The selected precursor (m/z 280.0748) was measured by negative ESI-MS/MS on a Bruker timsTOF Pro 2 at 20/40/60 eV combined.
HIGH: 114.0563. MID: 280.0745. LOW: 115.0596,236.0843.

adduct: [M-H]-
formula: C14H16ClNO3
smiles: CC(C(=O)N1CCCC1C(=O)O)c1cccc(Cl)c1
